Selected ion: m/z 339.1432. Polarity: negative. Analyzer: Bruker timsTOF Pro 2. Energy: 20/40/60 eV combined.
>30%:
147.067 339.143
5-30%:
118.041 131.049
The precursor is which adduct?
[M-H]-
Monoisotopic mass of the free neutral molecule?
340.1511
What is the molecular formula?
C16H19F3N4O
Identify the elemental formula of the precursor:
C16H18F3N4O-
Which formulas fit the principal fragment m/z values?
147.067 C7H7N4-; 118.041 C6H4N3-
Structure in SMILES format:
O=C(CC1CCC(C(F)(F)F)CC1)NCc1nc2cccnc2[nH]1
